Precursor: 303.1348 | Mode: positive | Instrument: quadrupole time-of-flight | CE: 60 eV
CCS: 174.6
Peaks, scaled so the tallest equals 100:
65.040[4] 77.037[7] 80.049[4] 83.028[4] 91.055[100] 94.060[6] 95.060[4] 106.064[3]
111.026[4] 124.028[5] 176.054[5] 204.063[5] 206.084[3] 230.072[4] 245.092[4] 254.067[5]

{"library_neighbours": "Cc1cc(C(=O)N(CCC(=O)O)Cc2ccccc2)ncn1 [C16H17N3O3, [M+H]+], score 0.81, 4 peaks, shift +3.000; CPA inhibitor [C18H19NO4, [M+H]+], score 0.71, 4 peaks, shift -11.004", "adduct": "[M+H]+", "formula": "C16H18N2O4", "diagnostic_ions": "77.037 = phenyl", "smiles": "Cc1cccc(OCC(=O)N(C2CC2)C2CC(=O)NC2=O)c1"}
